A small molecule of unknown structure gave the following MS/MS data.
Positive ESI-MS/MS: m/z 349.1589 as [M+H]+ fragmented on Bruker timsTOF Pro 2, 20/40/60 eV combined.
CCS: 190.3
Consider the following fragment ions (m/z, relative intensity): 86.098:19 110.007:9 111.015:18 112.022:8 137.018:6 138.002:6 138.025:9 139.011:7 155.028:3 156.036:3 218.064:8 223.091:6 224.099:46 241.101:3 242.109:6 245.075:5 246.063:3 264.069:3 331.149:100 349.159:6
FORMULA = C18H24N2O3S
SMILES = CCC(NC(=O)Cc1csc(COc2ccc(C)cc2)n1)C(C)O
NAME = N-(2-hydroxypentan-3-yl)-2-{2-[(4-methylphenoxy)methyl]-1,3-thiazol-4-yl}acetamide
